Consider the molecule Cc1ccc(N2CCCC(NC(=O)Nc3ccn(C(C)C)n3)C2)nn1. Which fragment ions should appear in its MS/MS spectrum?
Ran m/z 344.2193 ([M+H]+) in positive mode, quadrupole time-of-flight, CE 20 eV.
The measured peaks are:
BEGIN PEAKS
(152.0825,0.05) "C7H10N3O+"
(176.1190,0.03) "C10H14N3+"
(193.1456,0.44) "C10H17N4+"
(219.1249,1.00) "C11H15N4O+"
(344.2199,0.20) "C17H26N7O+"
END PEAKS
